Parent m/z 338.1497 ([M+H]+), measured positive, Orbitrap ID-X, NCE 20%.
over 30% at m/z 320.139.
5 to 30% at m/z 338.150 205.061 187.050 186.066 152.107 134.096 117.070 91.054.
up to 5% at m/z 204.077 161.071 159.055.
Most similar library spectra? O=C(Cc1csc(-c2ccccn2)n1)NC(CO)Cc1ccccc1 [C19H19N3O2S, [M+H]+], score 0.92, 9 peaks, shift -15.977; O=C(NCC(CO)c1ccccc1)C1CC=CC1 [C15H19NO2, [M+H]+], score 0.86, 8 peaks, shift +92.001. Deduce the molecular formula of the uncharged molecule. C19H19N3O3. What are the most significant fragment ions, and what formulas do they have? 320.139 C19H18N3O2+; 187.050 C10H7N2O2+; 186.066 C10H8N3O+; 159.055 C9H7N2O+; 152.107 C9H14NO+; 134.096 C9H12N+; 117.070 C9H9+; 91.054 C7H7+. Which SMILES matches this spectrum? O=C(Cc1n[nH]c(=O)c2ccccc12)NC(CO)Cc1ccccc1.
